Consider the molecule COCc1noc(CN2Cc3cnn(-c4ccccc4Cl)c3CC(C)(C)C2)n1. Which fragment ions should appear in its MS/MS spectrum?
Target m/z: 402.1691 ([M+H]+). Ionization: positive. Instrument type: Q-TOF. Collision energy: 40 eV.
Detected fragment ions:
mz:245.085 | I:1000 | ion:C14H14ClN2+ / mz:288.127 | I:256 | ion:C16H19ClN3+ / mz:170.084 | I:132 | ion:C11H10N2+ / mz:205.053 | I:123 | ion:C11H10ClN2+ / mz:259.100 | I:74 | ion:C15H16ClN2+ / mz:210.115 | I:59 | ion:C14H14N2+ / mz:209.107 | I:43 | ion:C14H13N2+ / mz:219.069 | I:36 | ion:C12H12ClN2+ / mz:230.060 | I:34 / mz:218.071 | I:33 / mz:217.053 | I:33 | ion:C12H10ClN2+ / mz:183.095 | I:24
CCS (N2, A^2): 196.1
